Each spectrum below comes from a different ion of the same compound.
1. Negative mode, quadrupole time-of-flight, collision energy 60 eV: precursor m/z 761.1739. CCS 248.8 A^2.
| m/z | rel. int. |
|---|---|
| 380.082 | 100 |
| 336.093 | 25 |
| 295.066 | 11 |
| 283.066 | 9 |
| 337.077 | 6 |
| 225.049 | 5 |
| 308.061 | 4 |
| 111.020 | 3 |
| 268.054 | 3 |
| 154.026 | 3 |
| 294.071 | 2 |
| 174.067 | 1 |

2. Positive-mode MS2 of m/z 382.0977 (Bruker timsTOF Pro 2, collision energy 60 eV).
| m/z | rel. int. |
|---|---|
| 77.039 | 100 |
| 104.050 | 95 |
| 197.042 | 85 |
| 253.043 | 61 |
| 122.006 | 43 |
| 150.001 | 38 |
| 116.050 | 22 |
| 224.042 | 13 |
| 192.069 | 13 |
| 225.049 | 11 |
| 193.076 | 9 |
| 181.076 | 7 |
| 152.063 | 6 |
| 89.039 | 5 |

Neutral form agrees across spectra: 381.0906 from 761.1739 as [2M-H]-; 381.0904 from 382.0977 as [M+H]+.
{"formula": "C18H15N5O3S", "fragments": "from the [M+H]+ precursor, 253.043 C14H9N2OS+, 225.049 C13H9N2S+, 77.039 C6H5+", "smiles": "O=C(NCCc1nc(=O)o[nH]1)c1cn(-c2ccccc2)nc1-c1cccs1"}
